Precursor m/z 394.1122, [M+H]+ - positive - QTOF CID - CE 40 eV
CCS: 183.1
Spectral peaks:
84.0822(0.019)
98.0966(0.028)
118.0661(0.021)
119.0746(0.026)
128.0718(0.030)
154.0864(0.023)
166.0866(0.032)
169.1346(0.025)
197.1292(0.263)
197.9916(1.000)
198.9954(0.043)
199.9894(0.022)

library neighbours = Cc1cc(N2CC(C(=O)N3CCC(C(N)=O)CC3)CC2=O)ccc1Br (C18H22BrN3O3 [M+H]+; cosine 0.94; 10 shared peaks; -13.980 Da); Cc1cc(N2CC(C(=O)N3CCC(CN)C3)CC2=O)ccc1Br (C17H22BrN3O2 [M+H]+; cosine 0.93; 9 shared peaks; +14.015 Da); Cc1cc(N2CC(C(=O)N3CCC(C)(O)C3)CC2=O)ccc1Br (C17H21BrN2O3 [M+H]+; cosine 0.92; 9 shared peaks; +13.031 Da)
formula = C18H24BrN3O2
precursor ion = C18H25BrN3O2+
smiles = N(C)CC1CCN(C(=O)C2CC(=O)N(c3ccc(Br)c(C)c3)C2)C1
